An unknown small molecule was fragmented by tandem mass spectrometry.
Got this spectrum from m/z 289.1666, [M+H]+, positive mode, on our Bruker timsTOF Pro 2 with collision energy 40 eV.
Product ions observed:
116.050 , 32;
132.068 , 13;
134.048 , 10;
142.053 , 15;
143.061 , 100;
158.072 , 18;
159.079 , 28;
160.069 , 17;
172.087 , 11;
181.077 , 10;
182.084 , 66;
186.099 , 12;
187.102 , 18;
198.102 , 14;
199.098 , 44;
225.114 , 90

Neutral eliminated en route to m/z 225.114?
C2H8O2
Deduce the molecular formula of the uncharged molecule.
C15H20N4O2
Proposed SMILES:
COC1CN(c2cccc(-n3cc(C)cn3)n2)CC1OC
